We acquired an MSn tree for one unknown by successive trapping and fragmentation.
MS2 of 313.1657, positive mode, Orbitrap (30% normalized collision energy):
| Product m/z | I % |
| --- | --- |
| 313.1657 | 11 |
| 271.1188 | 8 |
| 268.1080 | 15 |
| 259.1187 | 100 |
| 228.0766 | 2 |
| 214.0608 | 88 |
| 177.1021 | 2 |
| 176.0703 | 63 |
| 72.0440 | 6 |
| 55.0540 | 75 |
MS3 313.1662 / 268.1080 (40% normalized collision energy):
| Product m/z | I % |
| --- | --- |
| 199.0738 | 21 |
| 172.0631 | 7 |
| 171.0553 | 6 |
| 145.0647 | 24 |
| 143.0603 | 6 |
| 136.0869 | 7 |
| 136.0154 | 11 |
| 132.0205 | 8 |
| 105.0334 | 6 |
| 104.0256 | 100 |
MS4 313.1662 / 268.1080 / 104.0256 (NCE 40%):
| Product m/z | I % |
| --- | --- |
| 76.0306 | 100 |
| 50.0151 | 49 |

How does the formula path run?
C17H21N4O2+, minus C2H7N gives C15H14N3O2+, minus C8H10N3O gives C7H4O+
So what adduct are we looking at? [M+H]+
Formula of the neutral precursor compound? C17H20N4O2
Enter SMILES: c1cc(C(=O)Nc2cnn(CC3CC3)c2)ccc1C(=O)N(C)C
